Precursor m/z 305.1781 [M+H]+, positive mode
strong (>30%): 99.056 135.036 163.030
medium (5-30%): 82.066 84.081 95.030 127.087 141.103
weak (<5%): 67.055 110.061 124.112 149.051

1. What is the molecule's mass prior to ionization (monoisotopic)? 304.1699
2. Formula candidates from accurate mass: C18H25ClN2 (+0.6 ppm), C16H21FN4O (+2.9 ppm), C16H24N4S (-4.4 ppm); 17 CHNOPSFCl formulas within 10 ppm
3. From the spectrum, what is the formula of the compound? C16H21FN4O
4. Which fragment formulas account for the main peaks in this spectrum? 163.030 C8H4FN2O+, 135.036 C7H4FN2+, 95.030 C6H4F+, 84.081 C5H10N+, 82.066 C5H8N+
5. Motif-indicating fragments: 84.081 = tetrahydropyridinium (piperidine type)
6. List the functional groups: secondary amine; benzene ring; piperidine; aryl fluoride
7. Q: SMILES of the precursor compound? c1(F)ccc(-c2noc(N3CCC(NC(C)C)CC3)n2)cc1
8. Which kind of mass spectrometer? Bruker timsTOF Pro 2
9. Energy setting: 40 eV
10. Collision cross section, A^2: 174.1
